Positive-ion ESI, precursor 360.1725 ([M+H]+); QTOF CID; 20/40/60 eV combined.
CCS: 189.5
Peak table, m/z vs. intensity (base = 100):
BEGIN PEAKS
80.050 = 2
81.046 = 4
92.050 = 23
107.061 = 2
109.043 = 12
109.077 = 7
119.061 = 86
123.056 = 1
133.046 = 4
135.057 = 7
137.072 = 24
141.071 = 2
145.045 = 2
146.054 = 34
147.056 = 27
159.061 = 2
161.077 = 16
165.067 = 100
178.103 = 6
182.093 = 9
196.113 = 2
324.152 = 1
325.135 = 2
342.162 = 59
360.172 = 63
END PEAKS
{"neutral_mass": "359.1645", "precursor_ion": "C19H23FN3O3+", "fragments": "342.162 C19H21FN3O2+; 178.103 C11H13FN+; 161.077 C11H10F+; 133.046 C9H6F+", "neutral_losses": "H2O (water) to 342.162", "formula": "C19H22FN3O3", "rdbe": "10", "groups": "amide; alcohol; benzene ring; pyrazole; aryl fluoride", "smiles": "C1(c2n[nH]cc2C(=O)NC2CC(O)(Cc3cccc(F)c3)C2)CCOC1"}
